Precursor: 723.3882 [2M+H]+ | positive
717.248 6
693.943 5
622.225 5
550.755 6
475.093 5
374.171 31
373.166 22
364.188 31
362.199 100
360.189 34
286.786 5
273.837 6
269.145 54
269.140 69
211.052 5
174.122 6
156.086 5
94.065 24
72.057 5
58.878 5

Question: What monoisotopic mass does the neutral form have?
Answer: 361.1903
Question: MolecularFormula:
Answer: C21H23N5O
Question: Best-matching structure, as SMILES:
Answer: Cc1cn(-c2ccccc2)nc1C(=O)N1CCN(Cc2cccnc2)CC1
Question: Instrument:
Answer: Bruker timsTOF Pro 2
Question: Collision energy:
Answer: 40 eV
Question: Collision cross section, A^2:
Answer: 262.5
